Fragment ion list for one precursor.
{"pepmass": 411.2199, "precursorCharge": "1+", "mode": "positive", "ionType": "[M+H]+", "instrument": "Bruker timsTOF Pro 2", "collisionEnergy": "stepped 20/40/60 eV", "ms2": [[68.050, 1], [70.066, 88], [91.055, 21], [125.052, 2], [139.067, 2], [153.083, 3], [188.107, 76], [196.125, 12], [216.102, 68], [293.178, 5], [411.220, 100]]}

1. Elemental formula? C23H27FN4O2
2. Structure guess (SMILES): O=C(C1CCCN1C(=O)Cc1ccccc1)N1CCCN(c2ncccc2F)CC1
